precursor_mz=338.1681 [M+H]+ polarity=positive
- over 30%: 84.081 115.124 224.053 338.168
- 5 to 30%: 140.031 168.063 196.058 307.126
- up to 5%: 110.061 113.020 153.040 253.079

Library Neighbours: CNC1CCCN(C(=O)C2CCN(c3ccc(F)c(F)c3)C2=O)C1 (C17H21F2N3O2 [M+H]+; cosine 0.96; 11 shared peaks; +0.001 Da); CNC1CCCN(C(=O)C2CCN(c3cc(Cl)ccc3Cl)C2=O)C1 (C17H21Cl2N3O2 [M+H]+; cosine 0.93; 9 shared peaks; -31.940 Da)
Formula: C17H21F2N3O2
Fragments: 307.126 C16H17F2N2O2+, 253.079 C12H11F2N2O2+, 224.053 C11H8F2NO2+, 196.058 C10H8F2NO+, 168.063 C9H8F2N+, 140.031 C7H4F2N+, 115.124 C6H15N2+, 84.081 C5H10N+
Neutral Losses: CH5N (methylamine) to 307.126
Diagnostic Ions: 84.081 = tetrahydropyridinium (piperidine type)
Smiles: CNC1CCCN(C(=O)C2CCN(c3cc(F)cc(F)c3)C2=O)C1
Instrument: Bruker timsTOF Pro 2
Collision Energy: stepped 20/40/60 eV
Ccs: 177.3
